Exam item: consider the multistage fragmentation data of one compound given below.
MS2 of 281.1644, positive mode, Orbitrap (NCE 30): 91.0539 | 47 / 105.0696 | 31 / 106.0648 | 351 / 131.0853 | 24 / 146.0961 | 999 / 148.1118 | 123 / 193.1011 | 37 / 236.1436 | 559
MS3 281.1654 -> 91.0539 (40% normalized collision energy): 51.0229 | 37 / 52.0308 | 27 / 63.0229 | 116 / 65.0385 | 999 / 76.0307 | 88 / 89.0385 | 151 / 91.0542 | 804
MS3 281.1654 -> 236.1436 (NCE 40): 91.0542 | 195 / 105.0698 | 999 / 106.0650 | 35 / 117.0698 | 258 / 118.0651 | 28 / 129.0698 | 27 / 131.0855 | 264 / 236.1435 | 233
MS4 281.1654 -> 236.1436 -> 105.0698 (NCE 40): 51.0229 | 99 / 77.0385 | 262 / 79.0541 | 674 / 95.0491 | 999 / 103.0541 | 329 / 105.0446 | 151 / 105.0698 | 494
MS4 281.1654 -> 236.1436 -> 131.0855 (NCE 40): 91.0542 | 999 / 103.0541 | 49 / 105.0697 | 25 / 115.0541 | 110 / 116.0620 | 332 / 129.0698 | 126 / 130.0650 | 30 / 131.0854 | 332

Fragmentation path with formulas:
C18H21N2O+ -(C11H14N2O)-> C7H7+
C18H21N2O+ -(CH3NO)-> C17H18N+ -(C9H9N)-> C8H9+
C18H21N2O+ -(CH3NO)-> C17H18N+ -(C7H7N)-> C10H11+
Which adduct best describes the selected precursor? [M+H]+
What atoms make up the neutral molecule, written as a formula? C18H20N2O
Structure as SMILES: NC(C(=O)N1CCCc2ccccc2C1)c1ccccc1
